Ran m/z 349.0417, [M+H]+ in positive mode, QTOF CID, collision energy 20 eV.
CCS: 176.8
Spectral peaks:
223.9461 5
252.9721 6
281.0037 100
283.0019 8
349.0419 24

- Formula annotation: C13H13BrN6O
- Label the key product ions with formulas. 281.0037 C10H10BrN4O+, 252.9721 C8H6BrN4O+, 223.9461 C7H3BrN3O+
- Substructures: amide; imidazole; pyrazole; pyrimidine; aryl bromide
- What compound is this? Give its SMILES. O=C(NCCCn1ccnc1)c1cc2ncc(Br)cn2n1
